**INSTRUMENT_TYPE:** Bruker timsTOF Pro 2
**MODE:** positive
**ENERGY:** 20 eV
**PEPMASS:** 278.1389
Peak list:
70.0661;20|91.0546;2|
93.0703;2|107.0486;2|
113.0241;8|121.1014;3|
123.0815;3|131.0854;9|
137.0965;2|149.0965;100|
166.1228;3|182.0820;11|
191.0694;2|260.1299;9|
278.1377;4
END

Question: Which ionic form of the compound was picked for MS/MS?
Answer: [M+H]+
Question: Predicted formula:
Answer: C15H19NO4
Question: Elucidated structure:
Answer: C1C(C(=O)O)C1C(=O)N1CCCC1c1ccc(CC)o1
